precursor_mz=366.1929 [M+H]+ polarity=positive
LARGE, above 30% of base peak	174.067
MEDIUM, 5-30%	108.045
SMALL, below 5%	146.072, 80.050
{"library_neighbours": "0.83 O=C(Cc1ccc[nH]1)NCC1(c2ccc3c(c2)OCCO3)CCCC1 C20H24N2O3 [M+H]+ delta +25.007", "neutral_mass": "365.1852", "candidate_formulas": "C20H23N5O2 (+1.2 ppm), C17H27ClF3N3 (+2.9 ppm), C19H27NO6 (+4.9 ppm), C17H29F2NO3S (+5.5 ppm), C18H22F3N5 (+7.9 ppm); 42 CHNOPSFCl formulas within 10 ppm", "formula": "C20H23N5O2", "smiles": "C(NC(=O)c1cnn2c(C)cc(C)nc12)c1cccnc1OC1CCCC1", "instrument": "Bruker timsTOF Pro 2", "collision_energy": "40 eV", "ccs": "190.6"}
